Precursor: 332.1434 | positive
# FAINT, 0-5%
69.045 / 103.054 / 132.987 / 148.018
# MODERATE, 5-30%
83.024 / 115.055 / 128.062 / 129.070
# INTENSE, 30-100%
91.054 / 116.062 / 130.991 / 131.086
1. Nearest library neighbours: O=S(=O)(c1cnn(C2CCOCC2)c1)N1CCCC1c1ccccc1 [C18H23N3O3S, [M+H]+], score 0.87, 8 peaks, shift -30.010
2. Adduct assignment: [M+H]+
3. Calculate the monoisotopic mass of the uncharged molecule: 331.1354
4. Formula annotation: C17H21N3O2S
5. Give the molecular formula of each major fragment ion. 131.086 C10H11+, 130.991 C3H3N2O2S+, 129.070 C10H9+, 128.062 C10H8+, 116.062 C9H8+, 115.055 C9H7+, 91.054 C7H7+, 69.045 C3H5N2+
6. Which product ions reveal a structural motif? 91.054 = benzyl/tropylium
7. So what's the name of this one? 1-cyclobutyl-N-(5-methyl-2,3-dihydro-1H-inden-1-yl)-1H-pyrazole-4-sulfonamide
8. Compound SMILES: Cc1ccc2c(c1)CCC2NS(=O)(=O)c1cnn(C2CCC2)c1
9. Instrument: Bruker timsTOF Pro 2
10. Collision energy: 60 eV
11. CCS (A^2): 175.9
